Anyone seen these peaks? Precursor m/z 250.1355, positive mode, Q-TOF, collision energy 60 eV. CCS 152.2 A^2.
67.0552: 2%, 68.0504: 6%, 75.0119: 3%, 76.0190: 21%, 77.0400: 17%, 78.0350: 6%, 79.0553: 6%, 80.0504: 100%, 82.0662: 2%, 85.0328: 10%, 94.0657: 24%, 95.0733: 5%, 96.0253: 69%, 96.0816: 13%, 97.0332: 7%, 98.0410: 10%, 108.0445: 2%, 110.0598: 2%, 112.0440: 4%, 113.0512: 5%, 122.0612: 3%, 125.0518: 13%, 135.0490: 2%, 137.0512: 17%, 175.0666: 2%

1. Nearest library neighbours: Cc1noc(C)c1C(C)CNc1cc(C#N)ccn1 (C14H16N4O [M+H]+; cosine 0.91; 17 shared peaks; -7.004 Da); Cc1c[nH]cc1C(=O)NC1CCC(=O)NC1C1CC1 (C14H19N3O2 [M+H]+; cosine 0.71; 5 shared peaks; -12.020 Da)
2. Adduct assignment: [M+H]+
3. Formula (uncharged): C13H16FN3O
4. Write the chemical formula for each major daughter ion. 137.0512 C7H6FN2+; 96.0816 C6H10N+; 96.0253 C5H3FN+
5. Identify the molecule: N-[2-(3,5-dimethyl-1,2-oxazol-4-yl)propyl]-5-fluoropyridin-2-amine
6. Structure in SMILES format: Cc1noc(C)c1C(C)CNc1ccc(F)cn1
